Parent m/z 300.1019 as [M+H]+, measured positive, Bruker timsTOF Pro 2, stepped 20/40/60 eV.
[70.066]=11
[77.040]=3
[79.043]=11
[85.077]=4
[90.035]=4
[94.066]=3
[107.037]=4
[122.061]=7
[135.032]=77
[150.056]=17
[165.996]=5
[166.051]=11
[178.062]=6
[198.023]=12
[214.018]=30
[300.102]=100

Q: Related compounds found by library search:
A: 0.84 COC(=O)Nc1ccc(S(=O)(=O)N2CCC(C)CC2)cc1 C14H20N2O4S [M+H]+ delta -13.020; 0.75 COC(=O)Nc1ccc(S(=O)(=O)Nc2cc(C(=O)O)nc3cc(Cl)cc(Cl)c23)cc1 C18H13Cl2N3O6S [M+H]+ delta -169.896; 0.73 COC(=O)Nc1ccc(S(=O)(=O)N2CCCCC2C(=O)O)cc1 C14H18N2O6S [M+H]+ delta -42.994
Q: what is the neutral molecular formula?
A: C12H17N3O4S
Q: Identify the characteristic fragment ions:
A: 77.040 = phenyl, 70.066 = pyrrolinium (proline/pyrrolidine immonium)
Q: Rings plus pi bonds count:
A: 6
Q: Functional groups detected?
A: methoxy; secondary amine; sulfonamide; carbamate; benzene ring; pyrrolidine
Q: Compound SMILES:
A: C(=O)(Nc1ccc(S(=O)(=O)NC2CCNC2)cc1)OC
